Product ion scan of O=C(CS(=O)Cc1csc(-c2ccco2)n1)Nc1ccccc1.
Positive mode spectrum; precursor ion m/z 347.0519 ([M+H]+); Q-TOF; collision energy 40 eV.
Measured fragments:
Tall (> 30 %): 164.017 [C8H6NOS+]; 165.025 [C8H7NOS+]
Medium (5–30 %): 132.045 [C8H6NO+]; 137.030 [C7H7NS+]
Short (≤ 5 %): 70.996 [C3H3S+]; 123.092; 136.023 [C7H6NS+]
CCS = 247.8
